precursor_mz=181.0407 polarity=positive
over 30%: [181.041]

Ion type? [M+H]+. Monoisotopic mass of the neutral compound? 180.0335. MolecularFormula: C8H5FN2O2. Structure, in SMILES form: O=C(O)c1cc(F)cc2[nH]cnc12. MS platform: Orbitrap ID-X. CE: NCE 20%.
